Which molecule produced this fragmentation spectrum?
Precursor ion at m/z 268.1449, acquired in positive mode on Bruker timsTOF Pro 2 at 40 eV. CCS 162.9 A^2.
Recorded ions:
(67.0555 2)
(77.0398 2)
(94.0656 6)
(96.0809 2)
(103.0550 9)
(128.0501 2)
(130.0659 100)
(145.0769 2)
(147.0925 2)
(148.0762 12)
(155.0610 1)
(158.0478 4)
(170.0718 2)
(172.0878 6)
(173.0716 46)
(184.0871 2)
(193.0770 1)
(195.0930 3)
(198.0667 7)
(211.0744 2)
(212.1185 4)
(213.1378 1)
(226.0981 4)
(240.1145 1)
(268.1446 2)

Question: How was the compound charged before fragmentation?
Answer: [M+H]+
Question: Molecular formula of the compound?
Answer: C16H17N3O
Question: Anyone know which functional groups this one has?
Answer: nitrile, benzene ring
Question: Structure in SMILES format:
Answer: CCc1ccccc1-c1noc(C2(C#N)CCCC2)n1
